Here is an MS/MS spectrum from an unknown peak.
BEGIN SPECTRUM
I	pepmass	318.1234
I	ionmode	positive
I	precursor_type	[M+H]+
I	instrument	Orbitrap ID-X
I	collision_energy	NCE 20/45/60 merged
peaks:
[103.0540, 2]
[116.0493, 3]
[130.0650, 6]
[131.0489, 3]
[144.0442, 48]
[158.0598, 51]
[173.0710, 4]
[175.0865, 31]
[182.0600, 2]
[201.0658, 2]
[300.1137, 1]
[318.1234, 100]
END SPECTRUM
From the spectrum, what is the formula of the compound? C19H15N3O2. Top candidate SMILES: O=C(NCc1ccc(-c2ccoc2)nc1)c1c[nH]c2ccccc12.
